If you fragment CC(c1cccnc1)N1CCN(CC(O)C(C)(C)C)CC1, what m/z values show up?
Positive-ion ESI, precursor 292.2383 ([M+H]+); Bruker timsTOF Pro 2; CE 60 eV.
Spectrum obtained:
106.0662 100.0 = C7H8N+; 78.0354 37.8 = C5H4N+; 77.0399 24.7 = C6H5+; 99.0928 15.1 = C5H11N2+; 79.0555 11.9 = C6H7+; 80.0507 5.8 = C5H6N+; 84.0692 5.0 = C4H8N2+
Collision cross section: 179.8
